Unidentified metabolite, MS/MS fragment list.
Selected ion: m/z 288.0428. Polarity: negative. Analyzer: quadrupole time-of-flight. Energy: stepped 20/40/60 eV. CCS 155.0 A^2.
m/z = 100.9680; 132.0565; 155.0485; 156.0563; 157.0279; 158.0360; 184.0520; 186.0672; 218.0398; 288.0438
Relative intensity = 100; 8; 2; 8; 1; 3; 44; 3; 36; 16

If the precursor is [M-H]-, then M = 288.0428 + 1.0073 = 289.0501 Da.
51 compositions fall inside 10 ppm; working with C11H10F3N3OS (+1.4 ppm; RDBE 7).
How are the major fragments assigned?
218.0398 C10H8N3OS-, loss of CHF3
158.0360 C8H4N3O-, loss of C3H5F3S
156.0563 C9H6N3-, loss of C2H3F3OS
132.0565 C7H6N3-, loss of C4H3F3OS
100.9680 CF3S-, loss of C10H9N3O
Result: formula C11H10F3N3OS, SMILES CC(SC(F)(F)F)C(=O)Nc1cccc2cn[nH]c12
